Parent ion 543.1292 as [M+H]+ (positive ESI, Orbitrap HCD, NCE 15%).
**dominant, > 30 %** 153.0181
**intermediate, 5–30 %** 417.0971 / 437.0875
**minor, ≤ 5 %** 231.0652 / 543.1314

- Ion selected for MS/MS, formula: C30H23O10+
- What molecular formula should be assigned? C30H22O10
- What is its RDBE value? 20
- Class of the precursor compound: Phenylpropanoids and polyketides > Flavonoids > Biflavonoids and polyflavonoids
- Identify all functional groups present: ketone, phenol, benzene ring
- Structure, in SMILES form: C1(C2C(=O)c3c(O)cc(O)cc3OC2c2ccc(O)cc2)C(=O)c2c(O)cc(O)cc2OC1c1ccc(O)cc1
- Which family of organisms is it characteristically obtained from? Thymelaeaceae
